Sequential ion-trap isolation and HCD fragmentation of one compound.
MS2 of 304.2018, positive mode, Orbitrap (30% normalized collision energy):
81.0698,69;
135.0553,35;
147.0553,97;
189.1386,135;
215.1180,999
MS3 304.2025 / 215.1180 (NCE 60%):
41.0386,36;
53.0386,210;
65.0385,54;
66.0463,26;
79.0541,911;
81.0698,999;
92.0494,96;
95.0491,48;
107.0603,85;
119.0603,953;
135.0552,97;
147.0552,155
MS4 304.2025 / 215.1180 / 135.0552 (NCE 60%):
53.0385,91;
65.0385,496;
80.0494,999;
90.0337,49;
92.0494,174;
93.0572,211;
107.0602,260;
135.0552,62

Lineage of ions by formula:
C17H26N3O2+, minus C4H11NO gives C13H15N2O+, minus C6H8 gives C7H7N2O+
Q: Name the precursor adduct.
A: [M+H]+
Q: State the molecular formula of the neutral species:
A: C17H25N3O2
Q: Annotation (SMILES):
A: CC(O)CCNC(=O)Nc1ccccc1N1CC2CCC1C2
